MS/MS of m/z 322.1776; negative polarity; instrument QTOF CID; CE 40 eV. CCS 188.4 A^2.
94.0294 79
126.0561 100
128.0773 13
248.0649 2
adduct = [M-H]-
neutral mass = 323.1845
candidate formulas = C16H31ClFNS (-0.3 ppm), C16H25N3O4 (+1.1 ppm), C13H26FN3O5 (-2.4 ppm), C9H22F5N7 (-2.5 ppm), C11H26ClN7O2 (+3.8 ppm); 23 CHNOPSFCl formulas within 10 ppm
formula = C16H25N3O4
groups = amide, methoxy, pyrimidine
smiles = COCCn1cc(CNC(=O)CC2(C)CCCC2)c(=O)[nH]c1=O
name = N-{[1-(2-methoxyethyl)-2,4-dioxo-1,2,3,4-tetrahydropyrimidin-5-yl]methyl}-2-(1-methylcyclopentyl)acetamide
